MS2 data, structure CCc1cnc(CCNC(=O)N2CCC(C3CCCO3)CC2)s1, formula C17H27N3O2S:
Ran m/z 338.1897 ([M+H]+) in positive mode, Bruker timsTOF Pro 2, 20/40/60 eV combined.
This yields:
mass_to_charge <- c(338.1909, 183.0593, 156.1393, 140.0539, 138.1288, 127.0461, 125.0304, 112.0224, 87.0271)
ab <- c(11, 100, 61, 40, 3, 4, 6, 3, 4)
assignment <- c("C17H28N3O2S+", "C8H11N2OS+", "C9H18NO+", "C7H10NS+", "C9H16N+", "C6H9NS+", "C6H7NS+", "C5H6NS+", NA)
CCS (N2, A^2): 186.1
